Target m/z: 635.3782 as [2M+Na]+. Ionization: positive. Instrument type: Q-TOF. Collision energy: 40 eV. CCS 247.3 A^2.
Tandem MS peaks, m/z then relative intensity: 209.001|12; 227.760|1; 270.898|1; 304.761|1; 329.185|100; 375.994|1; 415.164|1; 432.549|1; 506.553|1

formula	C17H26N2O3
groups	amide, methoxy, tertiary amine, benzene ring, morpholine
name	N-{2-[(4-methoxyphenyl)methyl]propyl}-4-methylmorpholine-2-carboxamide
smiles	COc1ccc(CC(C)CNC(=O)C2CN(C)CCO2)cc1
